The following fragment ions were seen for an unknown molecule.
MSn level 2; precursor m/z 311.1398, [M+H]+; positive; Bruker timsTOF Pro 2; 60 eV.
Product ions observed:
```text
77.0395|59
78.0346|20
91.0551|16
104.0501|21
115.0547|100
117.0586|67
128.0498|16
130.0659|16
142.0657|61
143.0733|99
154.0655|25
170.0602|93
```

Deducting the [M+H]+ adduct from the precursor gives 311.1398 - 1.0073 = 310.1325 Da.
Got 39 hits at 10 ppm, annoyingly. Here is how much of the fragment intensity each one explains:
C11H18N8OS +0.3 ppm, 100%
C18H18N2O3 +2.5 ppm, 100%
C16H15FN6 -5.5 ppm, 100%
C12H19N6O2P +5.8 ppm, 100%
Tied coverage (C18H18N2O3 / C16H15FN6). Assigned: C18H18N2O3 | +2.5 ppm | RDBE 11
Assign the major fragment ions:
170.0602 C11H8NO+, loss of C7H11NO2
154.0655 C11H8N+, loss of C7H11NO3
143.0733 C10H9N+, loss of C8H10NO3
142.0657 C10H8N+, loss of C8H11NO3
77.0395 C6H5+, loss of C12H14N2O3; phenyl
Annotation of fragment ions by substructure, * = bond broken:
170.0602 *c1ccc(=O)n(-c2ccccc2)c1
77.0395 *c1ccccc1
All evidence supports C18H18N2O3 with the connectivity O=C(NC1CC12CC(O)C2)c1ccc(=O)n(-c2ccccc2)c1.
